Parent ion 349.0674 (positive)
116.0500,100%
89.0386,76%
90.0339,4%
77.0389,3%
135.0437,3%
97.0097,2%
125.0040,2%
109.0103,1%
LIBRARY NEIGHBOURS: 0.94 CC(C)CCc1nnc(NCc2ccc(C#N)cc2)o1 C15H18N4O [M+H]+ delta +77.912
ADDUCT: [M+H]+
FORMULA: C16H16N2O3S2
FRAGMENTS: 116.0500 C8H6N+; 89.0386 C7H5+
SMILES: c1(S(=O)CCNS(=O)(=O)c2ccc(C#N)cc2C)ccccc1
INSTRUMENT: Bruker timsTOF Pro 2
COLLISION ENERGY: 60 eV
CCS: 180.6
